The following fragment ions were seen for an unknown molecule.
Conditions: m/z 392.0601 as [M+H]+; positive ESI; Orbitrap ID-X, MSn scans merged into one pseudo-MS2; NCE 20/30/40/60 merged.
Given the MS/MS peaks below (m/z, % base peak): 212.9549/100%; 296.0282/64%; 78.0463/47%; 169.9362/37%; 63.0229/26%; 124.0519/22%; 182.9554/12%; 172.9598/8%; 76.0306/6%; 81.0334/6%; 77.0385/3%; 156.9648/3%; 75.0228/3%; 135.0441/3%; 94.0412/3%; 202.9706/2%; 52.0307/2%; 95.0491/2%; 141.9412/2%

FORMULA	C17H18BrN3O3
SMILES	COc1ccc(Br)c(C(=O)N2CCCC(Oc3ccncn3)C2)c1
